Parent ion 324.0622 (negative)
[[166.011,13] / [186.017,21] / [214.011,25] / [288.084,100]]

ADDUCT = [M+Cl]-
CANDIDATE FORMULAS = C13H14F3NO3 (+0.8 ppm), C8H12FN7O4 (-2.4 ppm), C11H19N3O2S2 (+3.2 ppm), C7H15F3N5O2P (+4.3 ppm); 21 CHNOPSFCl formulas within 5 ppm
FORMULA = C13H14F3NO3
NAME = tert-Butyl (3-formyl-5-(trifluoromethyl)phenyl)carbamate
SMILES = CC(C)(C)OC(=O)Nc1cc(C=O)cc(C(F)(F)F)c1
INSTRUMENT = Orbitrap ID-X
COLLISION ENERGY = merged NCE 15/20/60
